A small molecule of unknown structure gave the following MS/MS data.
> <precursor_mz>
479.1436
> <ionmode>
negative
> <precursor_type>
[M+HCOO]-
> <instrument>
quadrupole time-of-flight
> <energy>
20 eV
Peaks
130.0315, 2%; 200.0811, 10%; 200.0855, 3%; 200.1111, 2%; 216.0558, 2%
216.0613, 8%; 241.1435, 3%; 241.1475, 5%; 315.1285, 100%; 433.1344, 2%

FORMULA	C20H26N4O3S2
SMILES	CCCN(C(=O)CSc1nc(C2CC2)n(-c2ccccc2)n1)C1CCS(=O)(=O)C1
